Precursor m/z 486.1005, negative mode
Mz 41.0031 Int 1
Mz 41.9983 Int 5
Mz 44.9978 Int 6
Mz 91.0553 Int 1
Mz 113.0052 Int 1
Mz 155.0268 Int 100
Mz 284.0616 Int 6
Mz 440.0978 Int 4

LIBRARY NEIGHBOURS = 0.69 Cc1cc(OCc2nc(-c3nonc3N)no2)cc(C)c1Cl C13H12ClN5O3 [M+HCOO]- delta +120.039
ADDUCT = [M+HCOO]-
NEUTRAL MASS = 441.1026
CANDIDATE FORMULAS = C21H20ClN5O2S (-0.7 ppm), C18H15N7O7 (-2.3 ppm), C11H20F4N5O7P (-3.1 ppm); 132 CHNOPSFCl formulas within 5 ppm
FORMULA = C21H20ClN5O2S
DIAGNOSTIC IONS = 41.9983 = cyanate
SMILES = Cc1cc(C)c(OCC(=O)NCc2ccc(-c3nn4c(C)nnc4s3)cc2)c(Cl)c1
NAME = 2-(2-chloro-4,6-dimethylphenoxy)-N-[4-(3-methyl[1,2,4]triazolo[3,4-b][1,3,4]thiadiazol-6-yl)benzyl]acetamide
INSTRUMENT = Orbitrap ID-X, MSn scans merged into one pseudo-MS2
COLLISION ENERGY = NCE 15/20/40/60 merged
